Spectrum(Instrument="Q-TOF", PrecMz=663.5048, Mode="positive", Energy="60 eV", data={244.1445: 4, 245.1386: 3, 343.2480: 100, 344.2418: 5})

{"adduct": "[2M+Na]+", "formula": "C18H32N4O", "fragments": "343.2480 C18H32N4NaO+; 244.1445 C14H18N3O+", "groups": "amide; tertiary amine; piperidine; pyrazole", "smiles": "CCC(CC)n1nc(C(=O)NCCN2CCCCC2C)cc1C"}
